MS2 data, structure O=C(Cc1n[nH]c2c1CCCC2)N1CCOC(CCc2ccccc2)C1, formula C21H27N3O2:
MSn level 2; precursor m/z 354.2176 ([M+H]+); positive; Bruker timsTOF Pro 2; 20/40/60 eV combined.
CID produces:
91.0547/7 | 105.0703/3 | 107.0607/11 | 108.0813/2 | 131.0859/17 | 135.0921/95 | 163.0869/21 | 192.1386/21 | 206.1292/3 | 354.2184/100.
Ion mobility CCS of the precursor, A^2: 189.2
